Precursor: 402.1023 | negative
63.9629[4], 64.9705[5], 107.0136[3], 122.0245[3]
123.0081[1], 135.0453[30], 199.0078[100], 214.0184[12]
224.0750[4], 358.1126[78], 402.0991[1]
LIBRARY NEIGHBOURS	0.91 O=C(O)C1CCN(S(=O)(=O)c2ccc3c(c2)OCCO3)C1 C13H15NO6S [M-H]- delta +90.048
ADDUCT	[M-H]-
FORMULA	C20H21NO6S
SMILES	O=C(O)C1(c2ccccc2)CCN(S(=O)(=O)c2ccc3c(c2)OCCO3)CC1
INSTRUMENT	Bruker timsTOF Pro 2
COLLISION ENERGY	stepped 20/40/60 eV
CCS	193.4
